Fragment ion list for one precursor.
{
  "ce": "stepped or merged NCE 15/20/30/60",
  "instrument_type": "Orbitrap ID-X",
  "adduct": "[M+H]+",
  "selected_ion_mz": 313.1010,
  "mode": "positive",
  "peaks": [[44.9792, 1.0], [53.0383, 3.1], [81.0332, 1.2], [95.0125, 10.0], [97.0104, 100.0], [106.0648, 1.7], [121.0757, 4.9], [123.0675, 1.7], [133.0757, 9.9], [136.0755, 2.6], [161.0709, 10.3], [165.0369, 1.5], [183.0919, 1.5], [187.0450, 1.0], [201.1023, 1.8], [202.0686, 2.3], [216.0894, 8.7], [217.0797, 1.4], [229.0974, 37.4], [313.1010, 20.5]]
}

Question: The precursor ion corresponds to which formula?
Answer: C17H17N2O2S+
Question: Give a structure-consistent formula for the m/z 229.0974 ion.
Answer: C13H13N2O2+
Question: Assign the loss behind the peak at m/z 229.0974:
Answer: C4H4S
Question: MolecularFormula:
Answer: C17H16N2O2S
Question: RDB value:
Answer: 11
Question: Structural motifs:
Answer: amide, aniline nitrogen, benzene ring, furan, thiophene
Question: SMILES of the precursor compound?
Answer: Cc1cc(NCc2cccs2)ccc1NC(=O)c1ccco1
